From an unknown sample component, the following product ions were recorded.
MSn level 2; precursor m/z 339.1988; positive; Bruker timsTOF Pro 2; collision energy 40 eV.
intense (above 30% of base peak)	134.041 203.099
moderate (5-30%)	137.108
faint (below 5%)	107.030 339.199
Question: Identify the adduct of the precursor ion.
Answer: [M+H]+
Question: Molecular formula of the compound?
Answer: C20H23FN4
Question: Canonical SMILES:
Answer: Cc1nc2c(n1C1CCN(Cc3cc(C#N)ccc3F)C1)CCCC2
